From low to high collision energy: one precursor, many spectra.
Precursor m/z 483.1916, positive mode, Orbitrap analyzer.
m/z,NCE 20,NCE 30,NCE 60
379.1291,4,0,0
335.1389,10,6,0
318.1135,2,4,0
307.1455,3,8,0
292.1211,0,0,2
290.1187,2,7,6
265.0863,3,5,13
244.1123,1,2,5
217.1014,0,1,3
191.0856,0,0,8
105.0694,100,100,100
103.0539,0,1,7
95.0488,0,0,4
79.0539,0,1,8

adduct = [M+H]+
formula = C29H26N2O5
smiles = Cc1noc(-c2ccc(-c3ccc(C4(C(=O)O)CC4)cc3)cc2)c1NC(=O)OC(C)c1ccccc1
